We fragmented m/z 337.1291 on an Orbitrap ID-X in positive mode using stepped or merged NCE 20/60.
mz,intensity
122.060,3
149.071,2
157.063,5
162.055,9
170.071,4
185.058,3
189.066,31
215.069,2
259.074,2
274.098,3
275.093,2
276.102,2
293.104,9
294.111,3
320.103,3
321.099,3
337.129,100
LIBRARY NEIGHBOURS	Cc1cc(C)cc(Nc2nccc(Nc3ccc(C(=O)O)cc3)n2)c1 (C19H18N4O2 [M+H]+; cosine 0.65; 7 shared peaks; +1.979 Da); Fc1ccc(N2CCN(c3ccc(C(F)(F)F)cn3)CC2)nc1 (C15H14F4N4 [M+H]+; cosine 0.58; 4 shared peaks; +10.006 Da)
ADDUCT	[M+H]+
CANDIDATE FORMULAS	C12H23F3O5S (0.0 ppm), C18H16N4O3 (-1.2 ppm), C13H19F3N4OS (-4.0 ppm); 35 CHNOPSFCl formulas within 5 ppm
FORMULA	C18H16N4O3
PRECURSOR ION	C18H17N4O3+
SMILES	COc1ccc(Nc2nccc(Nc3cccc(C(=O)O)c3)n2)cc1
